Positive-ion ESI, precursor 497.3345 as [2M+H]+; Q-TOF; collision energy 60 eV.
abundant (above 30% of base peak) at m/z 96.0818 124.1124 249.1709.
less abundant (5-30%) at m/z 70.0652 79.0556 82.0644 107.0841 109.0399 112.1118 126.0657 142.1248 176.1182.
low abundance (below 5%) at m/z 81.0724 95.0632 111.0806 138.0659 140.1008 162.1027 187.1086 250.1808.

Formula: C13H20N4O
Smiles: C1CN2CCC1C(C)(NC(=O)c1ccn(C)n1)C2
